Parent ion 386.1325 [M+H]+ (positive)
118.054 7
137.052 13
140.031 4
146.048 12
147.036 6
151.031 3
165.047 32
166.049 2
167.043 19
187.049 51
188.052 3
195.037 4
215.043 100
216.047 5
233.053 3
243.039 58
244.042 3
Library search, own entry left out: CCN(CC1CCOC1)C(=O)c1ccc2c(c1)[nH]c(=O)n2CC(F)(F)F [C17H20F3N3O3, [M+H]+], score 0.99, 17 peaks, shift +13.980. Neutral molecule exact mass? 385.1249. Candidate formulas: C17H18F3N3O4 (+0.7 ppm), C15H15N9O4 (+1.4 ppm), C12H19N9O4S (-7.4 ppm), C14H22F3N3O4S (-8.0 ppm), C13H25Cl2N5O4 (-8.1 ppm); 122 CHNOPSFCl formulas within 10 ppm. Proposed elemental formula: C17H18F3N3O4. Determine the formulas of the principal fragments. 215.043 C9H6F3N2O+; 187.049 C8H6F3N2+. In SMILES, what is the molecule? O=C(c1ccc2c(c1)[nH]c(=O)n2CC(F)(F)F)N1CCOC(C2(O)CC2)C1. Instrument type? Bruker timsTOF Pro 2. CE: 60 eV. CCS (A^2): 188.9.
